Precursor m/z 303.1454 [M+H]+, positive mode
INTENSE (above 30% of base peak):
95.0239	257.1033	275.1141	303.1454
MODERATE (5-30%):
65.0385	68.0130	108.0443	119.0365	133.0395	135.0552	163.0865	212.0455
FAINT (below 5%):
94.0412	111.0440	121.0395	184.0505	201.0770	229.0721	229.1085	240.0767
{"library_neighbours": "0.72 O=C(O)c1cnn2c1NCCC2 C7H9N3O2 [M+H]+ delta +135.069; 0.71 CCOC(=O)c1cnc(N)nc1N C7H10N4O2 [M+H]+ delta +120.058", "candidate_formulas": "C15H18N4O3 (+0.8 ppm), C8H24ClN6O2P (-1.9 ppm), C11H22F3N2O2P (+3.4 ppm), C13H23N2O4P (-4.7 ppm); 16 CHNOPSFCl formulas within 5 ppm", "formula": "C15H18N4O3", "groups": "ester; aniline nitrogen; benzene ring; pyrimidine", "smiles": "CCOC(=O)c1cnc(Nc2ccc(OCC)cc2)nc1N", "instrument": "Orbitrap ID-X, MSn scans merged into one pseudo-MS2", "collision_energy": "NCE 20/40/45/60 merged"}
